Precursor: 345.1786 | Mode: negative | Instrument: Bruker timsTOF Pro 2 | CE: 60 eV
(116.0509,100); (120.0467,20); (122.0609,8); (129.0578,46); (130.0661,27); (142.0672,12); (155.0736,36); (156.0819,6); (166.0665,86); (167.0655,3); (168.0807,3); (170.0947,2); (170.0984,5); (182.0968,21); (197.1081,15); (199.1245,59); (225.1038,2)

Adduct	[M-H]-
Formula	C20H24F2N2O
Smiles	c1ccc2cc(C3CCCCN3C(=O)C3CCCC(F)(F)C3)[nH]c2c1
